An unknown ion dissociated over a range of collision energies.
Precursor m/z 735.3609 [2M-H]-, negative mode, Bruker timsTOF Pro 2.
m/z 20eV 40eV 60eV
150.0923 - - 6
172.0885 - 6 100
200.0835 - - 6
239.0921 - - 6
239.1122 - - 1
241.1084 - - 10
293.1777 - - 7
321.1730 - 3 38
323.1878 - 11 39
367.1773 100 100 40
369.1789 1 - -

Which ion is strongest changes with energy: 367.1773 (C20H23N4O3-) at the low end, 172.0885 (C10H10N3-) at the high end.
FRAGMENTS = 367.1773 C20H23N4O3-, 323.1878 C19H23N4O-, 321.1730 C19H21N4O-, 172.0885 C10H10N3-
FORMULA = C20H24N4O3
SMILES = Cc1nc(C)n(-c2ccc(C(=O)N3C(C(=O)O)CC4CCCCC43)cc2)n1
